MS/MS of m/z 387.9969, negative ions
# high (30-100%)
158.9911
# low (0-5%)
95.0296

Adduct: [M-H]-
Neutral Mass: 389.0055
Candidate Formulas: C10H9F2NO13 (0.0 ppm), C14H12FNO7S2 (+0.7 ppm), C14H10ClF2N3O4S (-1.8 ppm), C16H14Cl2FNO3S (-3.5 ppm), C7H16Cl2F2N5O3PS (-3.8 ppm); 95 CHNOPSFCl formulas within 5 ppm
Formula: C16H14Cl2FNO3S
Fragments: 95.0296 C6H4F-
Groups: amide; sulfone; benzene ring; aryl fluoride; aryl chloride
Smiles: O=C(CCCS(=O)(=O)c1ccc(F)cc1)Nc1cccc(Cl)c1Cl
Instrument: Orbitrap ID-X
Collision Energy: 30% (normalized)
